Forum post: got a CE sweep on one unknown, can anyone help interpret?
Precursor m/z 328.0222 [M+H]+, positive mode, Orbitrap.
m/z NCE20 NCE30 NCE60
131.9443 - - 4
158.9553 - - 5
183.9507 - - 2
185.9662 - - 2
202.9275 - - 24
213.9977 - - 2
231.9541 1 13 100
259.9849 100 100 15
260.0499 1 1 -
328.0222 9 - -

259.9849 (C8H11BrN3S+) dominates at low energy and 231.9541 (C6H7BrN3S+) at high energy.
1. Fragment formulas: 259.9849 C8H11BrN3S+, 231.9541 C6H7BrN3S+, 202.9275 C5H4BrN2S+
2. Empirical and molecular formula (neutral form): C11H14BrN5S
3. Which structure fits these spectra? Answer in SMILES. Brc1cnc(SC)nc1NCCCn1ccnc1
